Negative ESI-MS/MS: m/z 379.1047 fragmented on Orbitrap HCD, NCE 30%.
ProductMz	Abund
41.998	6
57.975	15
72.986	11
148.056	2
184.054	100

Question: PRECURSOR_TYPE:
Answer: [M-H]-
Question: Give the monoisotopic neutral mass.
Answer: 380.1119
Question: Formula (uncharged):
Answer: C17H18F2N4O2S
Question: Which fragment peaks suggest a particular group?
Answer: 41.998 = cyanate
Question: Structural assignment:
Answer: O=C(Nc1nnc(C2CCOCC2)s1)NC1CC1c1c(F)cccc1F
